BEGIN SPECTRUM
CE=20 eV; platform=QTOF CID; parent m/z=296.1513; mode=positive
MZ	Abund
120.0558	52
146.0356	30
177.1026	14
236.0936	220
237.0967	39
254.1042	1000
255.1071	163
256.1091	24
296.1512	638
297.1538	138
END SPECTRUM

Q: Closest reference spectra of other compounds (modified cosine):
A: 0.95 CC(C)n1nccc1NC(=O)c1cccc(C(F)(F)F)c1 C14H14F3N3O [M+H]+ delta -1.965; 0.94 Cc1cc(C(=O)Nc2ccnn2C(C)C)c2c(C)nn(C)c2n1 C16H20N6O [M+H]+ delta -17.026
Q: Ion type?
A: [M+H]+
Q: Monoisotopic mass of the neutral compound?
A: 295.1433
Q: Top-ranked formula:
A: C16H17N5O
Q: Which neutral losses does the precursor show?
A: C3H6 (propene) to 254.1042
Q: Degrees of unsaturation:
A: 11
Q: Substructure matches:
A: amide, pyridine, imidazole, pyrimidine
Q: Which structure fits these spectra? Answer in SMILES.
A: c1c(C(=O)N(Cc2ccccn2)C(C)C)nc2ncccn12
